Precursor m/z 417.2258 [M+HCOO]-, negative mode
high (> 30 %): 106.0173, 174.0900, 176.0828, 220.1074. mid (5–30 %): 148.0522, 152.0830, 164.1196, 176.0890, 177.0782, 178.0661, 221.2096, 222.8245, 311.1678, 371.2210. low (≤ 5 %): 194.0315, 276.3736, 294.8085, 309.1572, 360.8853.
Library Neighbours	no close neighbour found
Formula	C19H28N6O2
Fragments	371.2210 C19H27N6O2-, 220.1074 C11H14N3O2-, 176.0828 C9H10N3O-
Smiles	CC(C)n1cc(C2OCCC2NC(=O)NCc2cccnc2N(C)C)cn1
Instrument	Bruker timsTOF Pro 2
Collision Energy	40 eV
Ccs	216.3
